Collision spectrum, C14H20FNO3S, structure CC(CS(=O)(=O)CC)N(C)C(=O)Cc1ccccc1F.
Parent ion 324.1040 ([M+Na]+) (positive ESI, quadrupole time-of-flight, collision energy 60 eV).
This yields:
72.082:13 83.028:6 109.046:100 148.010:2 189.057:3 208.114:7
Collision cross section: 235.9
